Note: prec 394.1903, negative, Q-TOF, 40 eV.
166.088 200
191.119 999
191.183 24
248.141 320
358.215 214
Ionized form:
[M+Cl]-
Best-fit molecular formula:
C20H29N3O3
Which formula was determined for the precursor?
C20H29ClN3O3-
Neutral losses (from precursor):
ClH (hydrogen chloride) to 358.215
Q: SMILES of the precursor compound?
CCN(CC)C(=O)c1cccc(NC(=O)CNC(=O)C2CCCCC2)c1
